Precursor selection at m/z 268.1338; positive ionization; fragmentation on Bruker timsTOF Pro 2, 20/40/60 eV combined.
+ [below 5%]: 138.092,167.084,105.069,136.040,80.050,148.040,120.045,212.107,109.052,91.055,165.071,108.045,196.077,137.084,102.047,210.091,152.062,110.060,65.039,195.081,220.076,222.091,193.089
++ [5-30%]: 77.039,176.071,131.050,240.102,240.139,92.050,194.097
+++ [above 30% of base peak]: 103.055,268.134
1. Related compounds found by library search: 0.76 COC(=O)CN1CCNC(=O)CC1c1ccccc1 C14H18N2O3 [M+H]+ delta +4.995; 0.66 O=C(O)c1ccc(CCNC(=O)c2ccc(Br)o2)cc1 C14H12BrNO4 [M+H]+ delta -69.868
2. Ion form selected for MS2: [M+H]+
3. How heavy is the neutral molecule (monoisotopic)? 267.1259
4. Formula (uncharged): C17H17NO2
5. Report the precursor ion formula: C17H18NO2+
6. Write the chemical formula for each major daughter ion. 176.071 C10H10NO2+, 103.055 C8H7+, 77.039 C6H5+
7. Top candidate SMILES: CCOc1ccccc1NC(=O)C1Cc2ccccc21
